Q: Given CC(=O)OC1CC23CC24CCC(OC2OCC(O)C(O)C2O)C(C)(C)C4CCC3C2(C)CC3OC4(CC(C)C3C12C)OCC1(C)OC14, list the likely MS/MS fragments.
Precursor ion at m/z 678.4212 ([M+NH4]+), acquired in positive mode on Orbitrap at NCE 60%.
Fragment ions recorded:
INTENSE (above 30% of base peak): 73.028 [C3H5O2+] 93.070 [C7H9+] 95.085 [C7H11+] 105.070 [C8H9+] 107.085 [C8H11+] 119.085 [C9H11+] 121.101 [C9H13+] 133.101 [C10H13+]
